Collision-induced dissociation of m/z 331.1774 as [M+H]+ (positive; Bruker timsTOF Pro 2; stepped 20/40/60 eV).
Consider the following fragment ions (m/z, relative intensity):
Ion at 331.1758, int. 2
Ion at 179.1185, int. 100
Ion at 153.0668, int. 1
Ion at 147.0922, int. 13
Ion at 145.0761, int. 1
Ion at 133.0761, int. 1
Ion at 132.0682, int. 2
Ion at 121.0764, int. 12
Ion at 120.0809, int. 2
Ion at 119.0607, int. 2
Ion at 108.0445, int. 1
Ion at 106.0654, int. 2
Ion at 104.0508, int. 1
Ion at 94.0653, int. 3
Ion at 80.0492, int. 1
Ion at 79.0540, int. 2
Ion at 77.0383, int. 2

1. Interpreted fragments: 179.1185 C10H15N2O+, 147.0922 C9H11N2+, 121.0764 C7H9N2+
2. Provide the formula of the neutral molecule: C17H22N4O3
3. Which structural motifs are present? amide; methoxy; pyridine; pyrazole
4. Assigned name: 4-methoxy-N-[2-(2-methoxyethyl)-4,5,6,7-tetrahydro-2H-indazol-7-yl]pyridine-2-carboxamide
5. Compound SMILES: COCCn1cc2c(n1)C(NC(=O)c1cc(OC)ccn1)CCC2
